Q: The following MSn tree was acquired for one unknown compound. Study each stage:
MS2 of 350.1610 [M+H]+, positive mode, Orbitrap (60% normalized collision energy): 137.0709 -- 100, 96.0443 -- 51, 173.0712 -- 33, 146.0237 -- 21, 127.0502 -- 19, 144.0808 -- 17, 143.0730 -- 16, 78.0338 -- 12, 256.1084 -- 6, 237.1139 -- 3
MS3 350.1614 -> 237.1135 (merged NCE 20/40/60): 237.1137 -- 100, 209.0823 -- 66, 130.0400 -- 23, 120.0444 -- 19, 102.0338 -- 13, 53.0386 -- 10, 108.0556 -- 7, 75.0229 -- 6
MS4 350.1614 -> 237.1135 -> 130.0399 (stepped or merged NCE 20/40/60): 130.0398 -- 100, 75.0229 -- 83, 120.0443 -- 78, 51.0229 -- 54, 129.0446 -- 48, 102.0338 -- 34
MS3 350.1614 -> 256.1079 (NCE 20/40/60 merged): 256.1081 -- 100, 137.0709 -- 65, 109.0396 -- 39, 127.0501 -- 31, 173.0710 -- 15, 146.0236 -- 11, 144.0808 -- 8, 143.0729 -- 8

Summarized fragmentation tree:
C19H20N5O2+ -(C5H7NO2)-> C14H13N4+
C19H20N5O2+ -(C5H6N2)-> C14H14N3O2+
Formula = C19H19N5O2
Smiles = CCn1nc(C)cc1C(=O)Nc1cccc(C(=O)Nc2ccccn2)c1
